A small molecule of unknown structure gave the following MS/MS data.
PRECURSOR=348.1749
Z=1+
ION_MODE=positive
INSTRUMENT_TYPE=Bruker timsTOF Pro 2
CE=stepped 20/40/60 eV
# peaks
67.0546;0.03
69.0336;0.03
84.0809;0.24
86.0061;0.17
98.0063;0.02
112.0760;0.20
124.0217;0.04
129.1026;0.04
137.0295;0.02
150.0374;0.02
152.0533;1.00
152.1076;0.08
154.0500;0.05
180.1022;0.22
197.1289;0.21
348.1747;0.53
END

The [M+H]+ assignment implies a neutral mass of 348.1749 - 1.0073 = 347.1676 Da.
formula_candidates=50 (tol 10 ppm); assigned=C18H25N3O2S; error=+2.5 ppm; rdbe=8
Annotated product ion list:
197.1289 C10H17N2O2+, loss of C8H9NS
180.1022 C10H14NO2+, loss of C8H12N2S
152.1076 C9H14NO+, loss of C9H12N2OS
152.0533 C8H10NS+, loss of C10H16N2O2
112.0760 C6H10NO+, loss of C12H16N2OS
86.0061 C3H4NS+, loss of C15H22N2O2
84.0809 C5H10N+, loss of C13H16N2O2S; tetrahydropyridinium (piperidine type)
Correct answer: O=C(NC1(c2nccs2)CCCC1)C1CCCN(C(=O)C2CC2)C1 with formula C18H25N3O2S
